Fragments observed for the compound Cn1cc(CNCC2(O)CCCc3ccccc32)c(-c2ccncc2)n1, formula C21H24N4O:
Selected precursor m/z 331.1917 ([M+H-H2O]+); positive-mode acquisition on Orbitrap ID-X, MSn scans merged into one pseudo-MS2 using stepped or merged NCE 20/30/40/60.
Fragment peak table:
x = [91.0541, 104.0493, 105.0445, 117.0571, 118.0649, 129.0572, 130.0525, 131.0602, 143.0602, 143.0729, 145.0758, 155.0601, 156.0555, 156.0680, 157.0633, 170.0712, 171.0790, 172.0870]
h = [3, 7, 2, 6, 3, 3, 2, 7, 3, 2, 4, 3, 5, 2, 11, 3, 4, 100]
label = ["C7H7+", "C7H6N+", "C6H5N2+", "C8H7N+", "C8H8N+", "C9H7N+", "", "", "C9H7N2+", "C10H9N+", "", "C10H7N2+", "C9H6N3+", "C10H8N2+", "C9H7N3+", "C10H8N3+", "C10H9N3+", "C10H10N3+"]
